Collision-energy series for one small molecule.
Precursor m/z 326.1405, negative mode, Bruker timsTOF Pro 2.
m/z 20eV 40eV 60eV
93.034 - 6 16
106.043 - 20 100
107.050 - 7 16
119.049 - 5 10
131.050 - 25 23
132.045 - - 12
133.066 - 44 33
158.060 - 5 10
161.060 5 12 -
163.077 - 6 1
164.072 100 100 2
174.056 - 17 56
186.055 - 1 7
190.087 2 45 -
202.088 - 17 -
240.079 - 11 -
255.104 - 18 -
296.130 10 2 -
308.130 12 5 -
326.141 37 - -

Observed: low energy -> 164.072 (C9H10NO2-) base peak; high energy -> 106.043 (C7H6O-) base peak.
Adduct	[M-H]-
Fragments	308.130 C19H18NO3-; 296.130 C18H18NO3-; 202.088 C12H12NO2-; 190.087 C11H12NO2-; 174.056 C10H8NO2-; 164.072 C9H10NO2-; 161.060 C10H9O2-; 158.060 C10H8NO-
Formula	C19H21NO4
Smiles	COc1cc(C(=O)NC2(CO)COc3ccccc3C2)ccc1C
